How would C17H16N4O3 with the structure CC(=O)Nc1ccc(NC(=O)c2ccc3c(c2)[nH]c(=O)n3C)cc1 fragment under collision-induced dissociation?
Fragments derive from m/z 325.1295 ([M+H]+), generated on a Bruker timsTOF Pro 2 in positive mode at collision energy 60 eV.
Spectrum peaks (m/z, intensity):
- [65.0385, 7]
- [66.0442, 7]
- [90.0331, 6]
- [92.0506, 39]
- [94.0645, 6]
- [107.0607, 6]
- [119.0615, 100]
- [147.0547, 95]
- [148.0302, 2]
- [149.0694, 10]
- [168.0643, 6]
- [175.0517, 10]
CCS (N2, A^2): 143.7
